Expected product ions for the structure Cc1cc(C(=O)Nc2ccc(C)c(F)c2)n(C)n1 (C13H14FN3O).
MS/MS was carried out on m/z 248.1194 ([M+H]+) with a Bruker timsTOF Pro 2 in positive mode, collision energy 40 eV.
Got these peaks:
(77.039 : 7), (82.053 : 3), (83.030 : 5), (95.029 : 3), (97.045 : 31), (97.077 : 66), (109.045 : 23), (123.056 : 83), (124.056 : 100), (152.052 : 5), (216.094 : 6).
